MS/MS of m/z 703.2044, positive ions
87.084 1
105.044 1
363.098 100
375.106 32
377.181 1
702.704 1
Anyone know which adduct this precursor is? [2M+Na]+. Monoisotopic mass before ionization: 340.1093. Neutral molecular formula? C15H20N2O5S. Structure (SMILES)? CCCN(CC(=O)O)S(=O)(=O)c1ccc2c(c1)CCCC(=O)N2. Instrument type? Bruker timsTOF Pro 2. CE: 20 eV. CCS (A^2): 260.2.
